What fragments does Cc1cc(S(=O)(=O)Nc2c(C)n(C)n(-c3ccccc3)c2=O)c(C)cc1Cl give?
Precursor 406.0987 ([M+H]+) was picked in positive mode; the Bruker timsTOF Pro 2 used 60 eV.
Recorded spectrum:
# abundant (>30%)
83.061
# less abundant (5-30%)
202.098	147.056	84.068
# low abundance (<5%)
173.072	109.040	106.066	93.058
Ion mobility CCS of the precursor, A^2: 191.3
